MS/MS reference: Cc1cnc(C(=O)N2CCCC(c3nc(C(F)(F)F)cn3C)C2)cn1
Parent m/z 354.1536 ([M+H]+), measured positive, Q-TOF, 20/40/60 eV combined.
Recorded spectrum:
93.0453 | 261;
121.0405 | 39 <C6H5N2O+>;
163.0487 | 30 <C6H6F3N2+>;
175.0879 | 124 <C10H11N2O+>;
177.0644 | 25 <C7H8F3N2+>;
195.0939 | 224;
215.0998 | 27;
217.0957 | 111 <C10H12F3N2+>;
268.1566 | 64;
294.1360 | 23 <C16H16N5O+>;
314.1425 | 25 <C16H17FN5O+>;
334.1484 | 679 <C16H18F2N5O+>;
354.1544 | 1000 <C16H19F3N5O+>
